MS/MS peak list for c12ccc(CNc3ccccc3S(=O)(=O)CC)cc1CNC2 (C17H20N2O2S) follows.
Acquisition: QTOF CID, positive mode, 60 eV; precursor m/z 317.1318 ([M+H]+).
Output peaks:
[77.0393, 8] [89.0391, 3] [90.0470, 10] [91.0550, 13] [93.0572, 6] [103.0545, 11] [104.0510, 3] [105.0704, 16] [106.0782, 4] [115.0553, 6] [117.0581, 100] [130.0659, 25] [131.0739, 20] [132.0807, 19] [133.0894, 9] [178.0803, 4] [192.0815, 5] [193.0890, 3] [194.0971, 5] [206.0981, 9]
